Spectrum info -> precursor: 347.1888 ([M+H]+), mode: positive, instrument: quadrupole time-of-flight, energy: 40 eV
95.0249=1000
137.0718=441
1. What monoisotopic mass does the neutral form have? 346.1805
2. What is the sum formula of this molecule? C18H23FN4O2
3. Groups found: amide; methoxy; aniline nitrogen; benzene ring; piperazine; pyrazole; aryl fluoride
4. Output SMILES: COc1cc(N2CCN(C(=O)c3cnn(C(C)C)c3)CC2)ccc1F
